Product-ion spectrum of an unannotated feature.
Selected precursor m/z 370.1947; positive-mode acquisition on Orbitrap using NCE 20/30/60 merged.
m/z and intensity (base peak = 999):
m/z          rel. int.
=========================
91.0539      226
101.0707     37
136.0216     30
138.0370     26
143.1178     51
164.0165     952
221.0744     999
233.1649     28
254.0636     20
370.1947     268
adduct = [M+H]+
neutral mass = 369.1875
precursor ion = C21H28N3OS+
fragments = 221.0744 C11H13N2OS+; 164.0165 C8H6NOS+; 143.1178 C7H15N2O+; 91.0539 C7H7+
diagnostic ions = 91.0539 = benzyl/tropylium
formula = C21H27N3OS
rdbe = 10
class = Thienopyrroles
groups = amide; tertiary amine; benzene ring; thiophene
smiles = CC(C)N(CCCNC(=O)c1cc2sccc2n1C)Cc1ccccc1
